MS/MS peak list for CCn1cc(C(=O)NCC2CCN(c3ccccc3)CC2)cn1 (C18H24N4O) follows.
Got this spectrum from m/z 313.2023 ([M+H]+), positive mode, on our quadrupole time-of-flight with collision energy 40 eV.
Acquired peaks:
95.0244|41,123.0557|100,145.0890|3,174.1282|15.
